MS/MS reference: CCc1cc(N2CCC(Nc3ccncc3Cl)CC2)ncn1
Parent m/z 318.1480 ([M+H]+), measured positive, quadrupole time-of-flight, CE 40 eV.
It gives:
w, <5%: m/z 150.1022 [C8H12N3+]	108.0683 [C6H8N2+]	135.0920 [C8H11N2+]	122.0835 [C7H10N2+]	124.0885 [C6H10N3+]
m, 5-30%: m/z 162.1031 [C9H12N3+]	318.1482 [C16H21ClN5+]	129.0222 [C5H6ClN2+]	149.0943 [C8H11N3+]	176.1191 [C10H14N3+]	109.0766 [C6H9N2+]	148.0868 [C8H10N3+]
s, >30%: m/z 136.0874 [C7H10N3+]	190.1343 [C11H16N3+]
Collision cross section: 183.4
